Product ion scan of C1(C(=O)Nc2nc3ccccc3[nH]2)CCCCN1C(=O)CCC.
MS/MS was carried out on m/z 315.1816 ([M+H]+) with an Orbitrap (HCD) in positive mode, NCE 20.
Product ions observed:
m/z 182.118 | 100% "C10H16NO2+"; 154.123 | 29% "C9H16NO+"; 84.081 | 9% "C5H10N+"
